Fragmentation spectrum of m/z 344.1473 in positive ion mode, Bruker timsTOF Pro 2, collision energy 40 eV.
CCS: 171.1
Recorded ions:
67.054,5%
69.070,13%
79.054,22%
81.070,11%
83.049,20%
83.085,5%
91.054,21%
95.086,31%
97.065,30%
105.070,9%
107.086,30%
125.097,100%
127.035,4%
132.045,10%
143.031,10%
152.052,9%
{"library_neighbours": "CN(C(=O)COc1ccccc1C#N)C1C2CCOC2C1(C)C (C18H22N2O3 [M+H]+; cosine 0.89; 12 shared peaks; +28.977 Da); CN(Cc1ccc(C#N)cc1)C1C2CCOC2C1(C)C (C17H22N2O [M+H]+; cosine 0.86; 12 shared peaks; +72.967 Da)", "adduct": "[M+H]+", "candidate_formulas": "C17H20F3NO3 (+1.4 ppm), C10H17F4N7O2 (+5.9 ppm), C14H21N3O7 (+6.0 ppm), C12H27ClN3O4P (-8.0 ppm); 54 CHNOPSFCl formulas within 10 ppm", "formula": "C17H20F3NO3", "smiles": "CC1(C)C(NC(=O)COc2ccccc2C(F)(F)F)C2CCOC21"}
